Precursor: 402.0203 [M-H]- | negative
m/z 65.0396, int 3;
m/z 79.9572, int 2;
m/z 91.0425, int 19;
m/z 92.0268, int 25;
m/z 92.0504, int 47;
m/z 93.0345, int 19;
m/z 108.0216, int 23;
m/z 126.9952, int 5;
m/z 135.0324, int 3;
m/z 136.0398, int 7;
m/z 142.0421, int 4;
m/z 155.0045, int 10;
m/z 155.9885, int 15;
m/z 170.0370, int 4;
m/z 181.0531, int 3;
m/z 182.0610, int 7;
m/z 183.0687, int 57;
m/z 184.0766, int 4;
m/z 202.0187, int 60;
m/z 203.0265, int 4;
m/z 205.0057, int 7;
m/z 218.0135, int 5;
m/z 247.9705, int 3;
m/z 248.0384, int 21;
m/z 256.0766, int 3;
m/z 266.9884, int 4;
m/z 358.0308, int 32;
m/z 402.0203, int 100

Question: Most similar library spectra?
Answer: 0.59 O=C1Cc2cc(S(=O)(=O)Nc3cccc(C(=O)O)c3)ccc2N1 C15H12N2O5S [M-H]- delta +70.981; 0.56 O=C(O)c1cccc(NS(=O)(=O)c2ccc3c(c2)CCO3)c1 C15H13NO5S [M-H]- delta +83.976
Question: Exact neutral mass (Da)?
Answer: 403.0281
Question: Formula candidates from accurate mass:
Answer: C10H18N3O8PS2 (+0.7 ppm), C19H14ClNO5S (-1.4 ppm), C9H13F3N7O2PS2 (+3.5 ppm); 117 CHNOPSFCl formulas within 5 ppm
Question: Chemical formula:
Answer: C19H14ClNO5S
Question: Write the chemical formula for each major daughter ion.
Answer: 358.0308 C18H13ClNO3S-, 248.0384 C12H10NO3S-, 202.0187 C7H8NO4S-, 93.0345 C6H5O-, 92.0504 C6H6N-
Question: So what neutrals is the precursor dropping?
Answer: CO2 (carbon dioxide) to 358.0308
Question: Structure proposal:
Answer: O=C(O)c1cccc(NS(=O)(=O)c2ccc(Oc3ccccc3Cl)cc2)c1
Question: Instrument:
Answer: Orbitrap ID-X, MSn scans merged into one pseudo-MS2
Question: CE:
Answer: NCE 20/40/45/60 merged
